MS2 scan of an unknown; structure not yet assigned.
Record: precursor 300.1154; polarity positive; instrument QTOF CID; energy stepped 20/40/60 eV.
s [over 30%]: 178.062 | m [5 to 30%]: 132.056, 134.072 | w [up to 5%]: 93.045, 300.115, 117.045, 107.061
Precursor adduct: [M+H]+
Write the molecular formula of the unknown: C16H14FN3O2
Assigned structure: CC(OC(=O)c1cnc2c(c1)ncn2C)c1ccccc1F
